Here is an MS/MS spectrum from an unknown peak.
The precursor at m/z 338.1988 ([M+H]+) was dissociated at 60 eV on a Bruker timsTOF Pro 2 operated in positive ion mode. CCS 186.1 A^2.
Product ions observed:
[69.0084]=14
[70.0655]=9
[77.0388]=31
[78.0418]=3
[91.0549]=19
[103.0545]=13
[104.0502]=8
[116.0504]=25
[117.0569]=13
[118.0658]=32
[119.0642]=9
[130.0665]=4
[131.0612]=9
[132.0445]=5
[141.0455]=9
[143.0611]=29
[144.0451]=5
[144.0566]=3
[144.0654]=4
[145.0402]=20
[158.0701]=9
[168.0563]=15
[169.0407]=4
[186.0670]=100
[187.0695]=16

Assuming [M+H]+, subtracting the adduct gives 338.1988 - 1.0073 = 337.1915 Da for the neutral.
21 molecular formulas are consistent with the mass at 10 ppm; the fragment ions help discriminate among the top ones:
C16H24FN5O2 +0.4 ppm, 56%
C19H23N5O +3.7 ppm, 87%
C16H27N5OS -6.3 ppm, 58%
Top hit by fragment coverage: C19H23N5O [+3.7 ppm, RDBE 11]
Assigned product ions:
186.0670 C10H8N3O+, loss of C9H16N2
169.0407 C10H5N2O+, loss of C9H19N3
168.0563 C10H6N3+, loss of C9H18N2O
143.0611 C9H7N2+, loss of C10H17N3O
141.0455 C9H5N2+, loss of C10H19N3O
77.0388 C6H5+, loss of C13H19N5O; phenyl
70.0655 C4H8N+, loss of C15H16N4O
Structure: CC(C)n1nc(-c2ccccc2)cc1NC(=O)N(CCC#N)C1CC1 (C19H23N5O).
